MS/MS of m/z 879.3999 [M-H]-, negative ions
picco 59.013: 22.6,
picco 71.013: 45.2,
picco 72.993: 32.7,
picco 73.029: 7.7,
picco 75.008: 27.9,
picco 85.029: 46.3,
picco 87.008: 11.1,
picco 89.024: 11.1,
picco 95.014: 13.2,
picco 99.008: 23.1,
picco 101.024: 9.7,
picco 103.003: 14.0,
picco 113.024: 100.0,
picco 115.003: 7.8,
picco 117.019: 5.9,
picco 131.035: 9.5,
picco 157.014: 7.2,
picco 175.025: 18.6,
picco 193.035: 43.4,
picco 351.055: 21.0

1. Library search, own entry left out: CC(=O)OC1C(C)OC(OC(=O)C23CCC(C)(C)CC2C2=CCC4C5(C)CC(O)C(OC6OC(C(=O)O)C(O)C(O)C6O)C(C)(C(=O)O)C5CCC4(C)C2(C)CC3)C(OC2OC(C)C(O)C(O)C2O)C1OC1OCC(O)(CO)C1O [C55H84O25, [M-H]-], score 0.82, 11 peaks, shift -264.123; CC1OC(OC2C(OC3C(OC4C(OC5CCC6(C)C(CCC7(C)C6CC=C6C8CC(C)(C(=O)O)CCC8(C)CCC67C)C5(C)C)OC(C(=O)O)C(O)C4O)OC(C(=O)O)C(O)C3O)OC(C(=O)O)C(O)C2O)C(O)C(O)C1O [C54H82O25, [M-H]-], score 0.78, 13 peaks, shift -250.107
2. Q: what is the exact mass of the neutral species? 880.4093
3. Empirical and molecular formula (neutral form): C44H64O18
4. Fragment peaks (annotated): 193.035 C6H9O7-; 113.024 C5H5O3-; 85.029 C4H5O2-; 72.993 C2HO3-; 71.013 C3H3O2-
5. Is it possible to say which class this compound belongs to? Terpene glycosides
6. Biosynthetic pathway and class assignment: Terpenoids / Triterpenoids / Oleanane triterpenoids
7. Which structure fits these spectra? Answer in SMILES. CC(=O)OC1CC(C)(C(=O)O)CC2C3=CC(=O)C4C5(C)CCC(OC6OC(C(=O)O)C(O)C(O)C6OC6OC(C(=O)O)C(O)C(O)C6O)C(C)(C)C5CCC4(C)C3(C)CCC12C
8. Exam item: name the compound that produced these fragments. 22-Acetoxyglycyrrhizin
9. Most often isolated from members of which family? Fabaceae
10. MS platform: Orbitrap ID-X
11. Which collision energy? 45% (normalized)
